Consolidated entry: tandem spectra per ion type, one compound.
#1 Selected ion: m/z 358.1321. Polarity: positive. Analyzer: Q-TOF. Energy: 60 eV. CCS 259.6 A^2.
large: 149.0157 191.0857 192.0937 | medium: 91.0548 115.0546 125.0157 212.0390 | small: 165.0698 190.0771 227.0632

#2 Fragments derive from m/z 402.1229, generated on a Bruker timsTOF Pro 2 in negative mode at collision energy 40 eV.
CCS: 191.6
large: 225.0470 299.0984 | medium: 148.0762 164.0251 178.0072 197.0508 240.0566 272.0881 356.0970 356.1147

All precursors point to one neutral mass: 357.1248 from 358.1321 as [M+H]+, 357.1247 from 402.1229 as [M+HCOO]-.
{"formula": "C19H20ClN3O2", "fragments": "from the [M+HCOO]- precursor, 356.1147 C19H19ClN3O2-, 299.0984 C17H16ClN2O-, 225.0470 C15H10Cl-, 178.0072 C9H5ClNO-, 148.0762 C9H10NO-", "smiles": "NCC(=O)NCC(=O)N1Cc2cc(Cl)ccc2CC1c1ccccc1", "name": "2-amino-N-[2-(7-chloro-3-phenyl-1,2,3,4-tetrahydroisoquinolin-2-yl)-2-oxoethyl]acetamide"}
